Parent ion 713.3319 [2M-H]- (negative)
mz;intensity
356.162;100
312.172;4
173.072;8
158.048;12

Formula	C19H23N3O4
Smiles	COc1ccc(-n2ccc(C(=O)N3CCCCC3CCC(=O)O)n2)cc1
Instrument	Bruker timsTOF Pro 2
Collision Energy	20/40/60 eV combined
Ccs	258.0
